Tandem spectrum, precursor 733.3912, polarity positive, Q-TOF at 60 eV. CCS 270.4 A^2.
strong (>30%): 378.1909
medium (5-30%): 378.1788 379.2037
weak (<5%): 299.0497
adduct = [2M+Na]+
neutral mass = 355.2008
formula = C19H25N5O2
fragments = 378.1909 C19H25N5NaO2+
